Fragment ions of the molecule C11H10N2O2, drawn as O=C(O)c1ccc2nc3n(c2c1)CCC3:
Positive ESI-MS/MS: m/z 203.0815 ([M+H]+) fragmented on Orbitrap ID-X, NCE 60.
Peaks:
41.0386 15 C3H5+
65.0384 46
91.0541 9
92.0493 100
104.0494 21
118.0525 13 C7H6N2+
119.0603 42 C7H7N2+
129.0446 13 C8H5N2+
130.0650 9
131.0603 84 C8H7N2+
132.0681 18 C8H8N2+
145.0397 8 C8H5N2O+
156.0681 12 C10H8N2+
157.0760 99 C10H9N2+
158.0838 15 C10H10N2+
159.0916 99 C10H11N2+
163.0503 8 C8H7N2O2+
175.0503 73 C9H7N2O2+
176.0581 9 C9H8N2O2+
203.0816 91 C11H11N2O2+
